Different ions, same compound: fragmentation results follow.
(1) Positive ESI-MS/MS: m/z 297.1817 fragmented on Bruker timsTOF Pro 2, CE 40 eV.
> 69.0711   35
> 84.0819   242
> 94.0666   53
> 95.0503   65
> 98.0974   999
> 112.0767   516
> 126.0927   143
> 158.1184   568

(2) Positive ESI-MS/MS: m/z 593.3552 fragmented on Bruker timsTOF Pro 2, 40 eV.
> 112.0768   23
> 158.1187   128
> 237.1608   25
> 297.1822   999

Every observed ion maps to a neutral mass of 296.1744 from 297.1817 as [M+H]+; 296.1740 from 593.3552 as [2M+H]+.
FORMULA	C15H24N2O4
FRAGMENTS	from the [2M+H]+ precursor, 297.1822 C15H25N2O4+; 158.1187 C8H16NO2+
SMILES	COC(=O)C1(C)CCCN(C(=O)C2CCCCC(=O)N2)C1
NAME	methyl 3-methyl-1-(7-oxoazepane-2-carbonyl)piperidine-3-carboxylate
